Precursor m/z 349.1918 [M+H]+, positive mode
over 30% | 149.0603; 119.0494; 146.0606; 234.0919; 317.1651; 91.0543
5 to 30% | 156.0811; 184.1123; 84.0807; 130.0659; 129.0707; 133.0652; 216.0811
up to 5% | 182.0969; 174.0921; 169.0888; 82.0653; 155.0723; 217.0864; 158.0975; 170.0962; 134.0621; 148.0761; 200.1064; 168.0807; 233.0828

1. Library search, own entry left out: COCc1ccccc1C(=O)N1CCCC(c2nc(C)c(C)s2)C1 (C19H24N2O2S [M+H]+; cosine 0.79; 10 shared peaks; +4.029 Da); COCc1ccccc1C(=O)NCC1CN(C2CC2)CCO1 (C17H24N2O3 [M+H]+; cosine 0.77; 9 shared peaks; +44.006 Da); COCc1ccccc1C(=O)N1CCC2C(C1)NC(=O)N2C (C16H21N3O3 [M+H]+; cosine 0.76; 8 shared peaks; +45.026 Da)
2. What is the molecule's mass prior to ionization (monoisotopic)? 348.1838
3. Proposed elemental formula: C22H24N2O2
4. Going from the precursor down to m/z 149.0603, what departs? C13H16N2
5. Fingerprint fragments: 91.0543 = benzyl/tropylium; 84.0807 = tetrahydropyridinium (piperidine type)
6. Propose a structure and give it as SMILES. COCc1ccccc1C(=O)N1CCC(c2cc3ccccc3[nH]2)CC1
7. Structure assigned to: 2-{1-[2-(methoxymethyl)benzoyl]piperidin-4-yl}-1H-indole
8. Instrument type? Bruker timsTOF Pro 2
9. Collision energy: 40 eV
10. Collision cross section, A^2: 184.3
